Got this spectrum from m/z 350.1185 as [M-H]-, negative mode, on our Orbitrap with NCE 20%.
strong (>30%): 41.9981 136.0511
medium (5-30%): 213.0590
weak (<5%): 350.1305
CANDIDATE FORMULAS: C15H19FN5O2P (-0.7 ppm), C16H19ClFN5O (-1.3 ppm), C15H23ClFNO5 (+2.6 ppm), C21H18FNO3 (-3.7 ppm), C10H24Cl2FN5O3 (+5.0 ppm); 39 CHNOPSFCl formulas within 5 ppm
FORMULA: C16H19ClFN5O
PRECURSOR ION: C16H18ClFN5O-
FRAGMENTS: 136.0511 C6H6N3O-; 41.9981 CNO-
DIAGNOSTIC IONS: 41.9981 = cyanate
SMILES: Cc1cc(CNC(=O)N2CCN(c3ccc(F)cc3Cl)CC2)n[nH]1
NAME: 4-(2-chloro-4-fluorophenyl)-N-[(3-methyl-1H-pyrazol-5-yl)methyl]piperazine-1-carboxamide
